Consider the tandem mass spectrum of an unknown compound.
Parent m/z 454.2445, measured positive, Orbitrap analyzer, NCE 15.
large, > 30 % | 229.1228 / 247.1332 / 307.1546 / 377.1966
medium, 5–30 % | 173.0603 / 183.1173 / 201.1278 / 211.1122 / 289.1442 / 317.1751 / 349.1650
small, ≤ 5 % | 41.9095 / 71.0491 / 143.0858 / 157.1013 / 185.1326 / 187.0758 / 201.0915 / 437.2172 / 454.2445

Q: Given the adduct [M+NH4]+, what is the neutral mass? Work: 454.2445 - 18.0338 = 436.2107 Da.
Candidate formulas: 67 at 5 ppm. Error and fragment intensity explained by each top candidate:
C19H29ClN8O2 +1.1 ppm, 71%
C18H29N8O3P +1.5 ppm, 94%
C14H34FN4O8P +1.9 ppm, 95%
C23H32O8 +2.2 ppm, 97%
C17H25FN10O3 +2.7 ppm, 92%
Top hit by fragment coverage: C23H32O8 [+2.2 ppm, RDBE 8]
Interpreting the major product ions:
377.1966 C21H29O6+, loss of C2H7NO2
307.1546 C17H23O5+, loss of C6H13NO3
289.1442 C17H21O4+, loss of C6H15NO4
247.1332 C15H19O3+, loss of C8H17NO5
229.1228 C15H17O2+, loss of C8H19NO6
Ontology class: Lipids and lipid-like molecules > Prenol lipids > Terpene lactones
The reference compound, C=C1C(=O)OC2CC(COC(=O)C(C)C)=C(C(C)CCCOC(C)=O)C(OC(C)=O)C12, has the formula C23H32O8.
